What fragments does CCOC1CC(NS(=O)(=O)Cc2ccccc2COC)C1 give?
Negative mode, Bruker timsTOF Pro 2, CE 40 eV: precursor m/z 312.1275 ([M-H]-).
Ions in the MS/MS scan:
63.9641 6
66.0351 7
86.9908 2
103.9940 100
131.0047 3
Collision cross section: 177.0
